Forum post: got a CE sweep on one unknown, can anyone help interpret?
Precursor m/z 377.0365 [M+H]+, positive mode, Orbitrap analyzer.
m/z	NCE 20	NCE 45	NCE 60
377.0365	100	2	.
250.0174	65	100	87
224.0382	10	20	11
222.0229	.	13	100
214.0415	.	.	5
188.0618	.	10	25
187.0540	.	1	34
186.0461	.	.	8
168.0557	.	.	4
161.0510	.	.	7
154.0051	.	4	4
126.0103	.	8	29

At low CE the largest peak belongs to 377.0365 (C17H12Cl2FN4O+); by high CE, 222.0229 (C10H6ClFN3+) is largest.
Q: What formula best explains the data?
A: C17H11Cl2FN4O
Q: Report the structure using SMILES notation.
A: O=C(Nc1ccccc1Cl)c1ccc(Nc2nc(Cl)ncc2F)cc1
